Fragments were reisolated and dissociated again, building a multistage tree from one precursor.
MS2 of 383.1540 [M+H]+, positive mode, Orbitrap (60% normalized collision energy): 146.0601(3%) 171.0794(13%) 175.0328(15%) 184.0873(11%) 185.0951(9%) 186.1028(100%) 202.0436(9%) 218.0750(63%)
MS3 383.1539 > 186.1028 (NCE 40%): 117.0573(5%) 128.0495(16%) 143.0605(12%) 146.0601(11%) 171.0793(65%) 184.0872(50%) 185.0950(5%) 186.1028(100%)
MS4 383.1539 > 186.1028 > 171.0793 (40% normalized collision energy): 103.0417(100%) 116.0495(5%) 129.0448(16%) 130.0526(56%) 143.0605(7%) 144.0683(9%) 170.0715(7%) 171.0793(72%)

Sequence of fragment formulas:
C20H23N4O2S+ -(C9H11NO2S)-> C11H12N3+ -(CH3)-> C10H9N3+
FORMULA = C20H22N4O2S
NAME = A2ti-1
SMILES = CCc1ccccc1-n1c(COc2ccccc2C)nnc1SCC(N)=O
